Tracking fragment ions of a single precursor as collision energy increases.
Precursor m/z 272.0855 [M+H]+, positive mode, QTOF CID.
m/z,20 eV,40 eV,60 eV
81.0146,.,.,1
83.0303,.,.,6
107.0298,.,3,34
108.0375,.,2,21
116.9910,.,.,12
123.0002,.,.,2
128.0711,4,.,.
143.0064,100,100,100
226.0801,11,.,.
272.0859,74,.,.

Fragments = 226.0801 C12H14ClFN+, 143.0064 C7H5ClF+, 108.0375 C7H5F+, 107.0298 C7H4F+
Formula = C13H15ClFNO2
Smiles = O=C(O)C1CCCCN1Cc1ccc(Cl)cc1F
